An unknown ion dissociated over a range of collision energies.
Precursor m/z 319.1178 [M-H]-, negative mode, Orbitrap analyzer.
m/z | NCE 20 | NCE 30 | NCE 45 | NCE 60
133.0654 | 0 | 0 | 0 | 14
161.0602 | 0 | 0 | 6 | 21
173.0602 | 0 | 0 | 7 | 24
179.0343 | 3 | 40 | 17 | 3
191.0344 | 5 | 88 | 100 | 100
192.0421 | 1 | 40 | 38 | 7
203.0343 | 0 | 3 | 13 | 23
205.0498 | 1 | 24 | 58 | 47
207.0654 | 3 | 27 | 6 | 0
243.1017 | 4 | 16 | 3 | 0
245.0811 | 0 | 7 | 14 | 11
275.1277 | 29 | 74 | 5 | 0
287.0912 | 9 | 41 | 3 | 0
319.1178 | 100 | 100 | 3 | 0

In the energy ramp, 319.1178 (C17H19O6-) starts as the base peak and 191.0344 (C10H7O4-) ends as it.
fragments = 287.0912 C16H15O5-, 275.1277 C16H19O4-, 245.0811 C14H13O4-, 243.1017 C15H15O3-, 207.0654 C11H11O4-, 205.0498 C11H9O4-, 192.0421 C10H8O4-, 191.0344 C10H7O4-
formula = C17H20O6
class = Organoheterocyclic compounds > Isocoumarans > Isobenzofuranones
smiles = c12c(O)c(CC=C(C)CCC(=O)O)c(OC)c(C)c1COC2=O
name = mycophenolic acid
